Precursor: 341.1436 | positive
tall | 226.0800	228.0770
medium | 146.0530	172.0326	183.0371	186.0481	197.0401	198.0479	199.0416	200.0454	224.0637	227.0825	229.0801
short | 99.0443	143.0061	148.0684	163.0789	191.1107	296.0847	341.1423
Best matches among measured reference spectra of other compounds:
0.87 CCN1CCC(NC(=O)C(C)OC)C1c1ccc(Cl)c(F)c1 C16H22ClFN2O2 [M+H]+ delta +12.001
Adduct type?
[M+H]+
Formula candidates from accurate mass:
C17H22ClFN2O2 (+2.8 ppm), C10H24N6O3S2 (+3.5 ppm), C12H22F2N4O3S (-5.1 ppm), C11H22F5N2O2P (+7.1 ppm); 60 CHNOPSFCl formulas within 10 ppm
Molecular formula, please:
C17H22ClFN2O2
Substructures:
amide; tertiary amine; benzene ring; pyrrolidine; aryl fluoride; aryl chloride
SMILES:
CCN1CCC(NC(=O)C2CCOC2)C1c1ccc(Cl)c(F)c1
Instrument:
Bruker timsTOF Pro 2
Energy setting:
40 eV
Collision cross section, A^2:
181.5
